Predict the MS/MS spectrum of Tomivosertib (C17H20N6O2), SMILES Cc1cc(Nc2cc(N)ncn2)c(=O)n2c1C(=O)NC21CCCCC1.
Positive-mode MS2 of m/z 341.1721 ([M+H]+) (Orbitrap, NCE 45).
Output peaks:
mz,intensity,formula
161.0825,7,
188.0935,66,C9H10N5+
189.0776,4,
199.0620,3,C10H7N4O+
216.0886,100,C10H10N5O+
244.0838,4,C11H10N5O2+
262.0943,5,
